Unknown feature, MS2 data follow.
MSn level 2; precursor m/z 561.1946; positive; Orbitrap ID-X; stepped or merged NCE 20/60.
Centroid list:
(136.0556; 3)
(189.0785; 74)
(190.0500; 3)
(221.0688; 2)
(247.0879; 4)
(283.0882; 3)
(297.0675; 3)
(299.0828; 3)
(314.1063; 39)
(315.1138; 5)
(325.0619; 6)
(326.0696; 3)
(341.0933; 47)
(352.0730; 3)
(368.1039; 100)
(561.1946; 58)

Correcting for [M+H]+, the parent compound comes out at 561.1946 - 1.0073 = 560.1873 Da.
5 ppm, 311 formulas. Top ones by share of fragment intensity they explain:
C27H29N8O2PS +0.3 ppm, 100%
C30H26F2N4O5 +0.4 ppm, 100%
C31H30FN2O5P -0.6 ppm, 100%
Rather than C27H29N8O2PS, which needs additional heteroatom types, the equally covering C30H26F2N4O5 is selected (+0.4 ppm, RDBE 19).
Peak-by-peak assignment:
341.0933 C18H14FN2O4+, loss of C12H13FN2O
325.0619 C17H10FN2O4+, loss of C13H17FN2O
315.1138 C17H16FN2O3+, loss of C13H11FN2O2
314.1063 C17H15FN2O3+, loss of C13H12FN2O2
247.0879 C13H12FN2O2+, loss of C17H15FN2O3
Pieces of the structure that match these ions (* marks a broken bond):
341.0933 *C(=O)Nc1ccc(Oc2ccnc3cc(OC)c(OC)cc23)c(F)c1
315.1138 *Nc1ccc(Oc2ccnc3cc(OC)c(OC)cc23)c(F)c1
314.1063 *Nc1ccc(Oc2ccnc3cc(OC)c(OC)cc23)c(F)c1
247.0879 *C(=O)c1nn(-c2ccc(F)cc2C)cc1OCC
Classification: Benzenoids > Benzene and substituted derivatives > Anilides
The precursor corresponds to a C30H26F2N4O5 species with structure CCOc1cn(-c2ccc(F)cc2C)nc1C(=O)Nc1ccc(Oc2ccnc3cc(OC)c(OC)cc23)c(F)c1.
